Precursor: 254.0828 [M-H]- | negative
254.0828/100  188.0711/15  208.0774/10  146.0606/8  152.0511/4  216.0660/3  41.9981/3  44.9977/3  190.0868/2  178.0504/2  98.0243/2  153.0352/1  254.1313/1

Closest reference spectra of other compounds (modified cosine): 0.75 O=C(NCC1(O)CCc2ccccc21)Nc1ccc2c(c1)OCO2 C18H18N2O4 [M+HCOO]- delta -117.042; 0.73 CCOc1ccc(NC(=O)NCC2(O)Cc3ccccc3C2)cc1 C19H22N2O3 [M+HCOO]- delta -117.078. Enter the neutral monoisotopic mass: 255.0907. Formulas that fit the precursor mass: C8H13N7OS (-0.6 ppm), C6H15FN5O3P (+1.7 ppm), C12H14FNO4 (-2.4 ppm); 10 CHNOPSFCl formulas within 5 ppm. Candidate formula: C12H14FNO4. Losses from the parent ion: CH2O2 (formic acid (or H2O + CO)) to 208.0774. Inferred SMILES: Cc1ccc(F)c(C(=O)NCC(C)(O)C(=O)O)c1. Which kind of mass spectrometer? Orbitrap ID-X. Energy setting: NCE 20%.
